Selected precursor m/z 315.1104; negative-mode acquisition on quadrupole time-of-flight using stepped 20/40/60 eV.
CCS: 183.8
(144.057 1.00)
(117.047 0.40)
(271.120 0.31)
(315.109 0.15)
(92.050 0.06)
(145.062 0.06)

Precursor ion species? [M-H]-
Enter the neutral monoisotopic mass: 316.1172
What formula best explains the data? C15H16N4O4
Q: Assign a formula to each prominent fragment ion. 271.120 C14H15N4O2-, 144.057 C8H6N3-
SMILES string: O=C(O)CC1COCCN1C(=O)c1ncn(-c2ccccc2)n1
